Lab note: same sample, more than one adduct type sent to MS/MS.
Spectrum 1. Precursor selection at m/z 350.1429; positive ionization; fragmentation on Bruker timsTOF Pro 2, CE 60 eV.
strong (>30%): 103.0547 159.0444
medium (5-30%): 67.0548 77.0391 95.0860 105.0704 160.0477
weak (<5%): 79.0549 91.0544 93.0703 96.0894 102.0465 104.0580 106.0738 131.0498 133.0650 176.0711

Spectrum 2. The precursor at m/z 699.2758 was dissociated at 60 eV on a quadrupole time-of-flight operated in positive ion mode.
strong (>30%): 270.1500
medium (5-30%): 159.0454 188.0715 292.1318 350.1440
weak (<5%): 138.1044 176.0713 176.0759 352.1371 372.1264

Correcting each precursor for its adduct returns 349.1356 from 350.1429 as [M+H]+; 349.1343 from 699.2758 as [2M+H]+.
Empirical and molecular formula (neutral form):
C18H23NO4S
Annotated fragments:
from the [M+H]+ precursor, 159.0444 C10H7O2+, 105.0704 C8H9+, 103.0547 C8H7+, 95.0860 C7H11+, 77.0391 C6H5+
Structure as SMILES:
C1CCC(CNC(=O)c2cc3c(C)cccc3o2)(S(C)(=O)=O)CC1
